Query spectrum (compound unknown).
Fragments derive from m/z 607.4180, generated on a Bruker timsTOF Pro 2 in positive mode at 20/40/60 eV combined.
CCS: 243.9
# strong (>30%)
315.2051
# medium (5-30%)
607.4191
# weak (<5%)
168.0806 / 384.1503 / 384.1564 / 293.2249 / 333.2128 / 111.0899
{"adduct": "[2M+Na]+", "formula": "C17H28N2O2", "smiles": "c1(C(C)C)[nH]ccc1C(=O)NCC(C)(C)C1(O)CCCC1"}
